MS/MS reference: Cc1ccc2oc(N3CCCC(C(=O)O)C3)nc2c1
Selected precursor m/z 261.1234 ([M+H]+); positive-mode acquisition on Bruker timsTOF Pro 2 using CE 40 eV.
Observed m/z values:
94.0654=20 [C6H8N+]
150.0551=100
161.0711=40 [C9H9N2O+]
175.0863=16 [C10H11N2O+]
187.0870=96 [C11H11N2O+]
215.1178=38 [C13H15N2O+]
225.1020=17 [C14H13N2O+]
Collision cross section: 156.2
